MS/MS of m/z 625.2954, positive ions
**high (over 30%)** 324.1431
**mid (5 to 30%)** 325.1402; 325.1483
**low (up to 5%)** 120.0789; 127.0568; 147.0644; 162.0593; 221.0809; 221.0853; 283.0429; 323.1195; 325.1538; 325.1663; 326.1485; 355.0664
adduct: [2M+Na]+
formula: C15H19N5O2
fragments: 324.1431 C15H19N5NaO2+
smiles: O=C(NCC1CCOC1c1ncn[nH]1)c1cccn1C1CC1
instrument: Bruker timsTOF Pro 2
collision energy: 60 eV
ccs: 234.5
